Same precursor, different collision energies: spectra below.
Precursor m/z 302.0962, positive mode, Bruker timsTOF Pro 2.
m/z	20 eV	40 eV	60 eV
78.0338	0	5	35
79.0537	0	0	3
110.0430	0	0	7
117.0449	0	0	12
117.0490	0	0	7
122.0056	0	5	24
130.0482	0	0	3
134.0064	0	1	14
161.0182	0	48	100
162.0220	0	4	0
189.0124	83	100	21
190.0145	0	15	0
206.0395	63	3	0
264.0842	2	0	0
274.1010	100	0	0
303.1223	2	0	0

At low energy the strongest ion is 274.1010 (C14H16N3OS+), but at high energy 161.0182 (C8H5N2S+) outgrows it.
{"adduct": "[M+H-NH3]+", "fragments": "274.1010 C14H16N3OS+; 206.0395 C9H8N3OS+; 189.0124 C9H5N2OS+; 161.0182 C8H5N2S+; 78.0338 C5H4N+", "formula": "C15H18N4O2S", "name": "3,3-dimethyl-2-{[2-(pyridin-2-yl)-1,3-thiazol-4-yl]formamido}butanamide", "smiles": "O=C(N)C(NC(=O)c1csc(-c2ccccn2)n1)C(C)(C)C"}
